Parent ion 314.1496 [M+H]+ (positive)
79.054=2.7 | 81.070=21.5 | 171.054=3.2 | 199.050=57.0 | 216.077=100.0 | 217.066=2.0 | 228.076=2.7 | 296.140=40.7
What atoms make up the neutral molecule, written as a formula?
C17H19N3O3
Which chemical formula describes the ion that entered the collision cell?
C17H20N3O3+
Exercise: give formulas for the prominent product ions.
296.140 C17H18N3O2+, 216.077 C11H10N3O2+, 199.050 C11H7N2O2+, 171.054 C10H7N2O+, 81.070 C6H9+
In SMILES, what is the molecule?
C1CCCC1(O)CNC(=O)c1cnc(Oc2ccccc2)cn1
Instrument:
Bruker timsTOF Pro 2
Collision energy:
20 eV
CCS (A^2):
180.2
